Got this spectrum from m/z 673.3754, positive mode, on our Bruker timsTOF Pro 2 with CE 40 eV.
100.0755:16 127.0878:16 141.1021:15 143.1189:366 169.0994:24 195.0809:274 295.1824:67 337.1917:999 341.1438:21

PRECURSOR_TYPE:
[2M+H]+
Which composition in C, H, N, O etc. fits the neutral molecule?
C21H24N2O2
Compound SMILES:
CC(=O)N1CCCN(C(=O)C2CC2c2cccc3ccccc23)CC1
